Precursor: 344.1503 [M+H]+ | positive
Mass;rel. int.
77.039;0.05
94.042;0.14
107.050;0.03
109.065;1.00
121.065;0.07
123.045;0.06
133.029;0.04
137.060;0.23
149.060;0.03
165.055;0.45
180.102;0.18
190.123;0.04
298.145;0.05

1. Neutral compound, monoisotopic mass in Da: 343.1420
2. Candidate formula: C19H21NO5
3. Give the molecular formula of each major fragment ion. 165.055 C9H9O3+, 137.060 C8H9O2+, 109.065 C7H9O+
4. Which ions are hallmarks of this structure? 77.039 = phenyl
5. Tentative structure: COc1cccc(C(C(=O)O)N(C)CC2COc3ccccc3O2)c1
6. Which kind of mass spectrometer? Bruker timsTOF Pro 2
7. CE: 40 eV
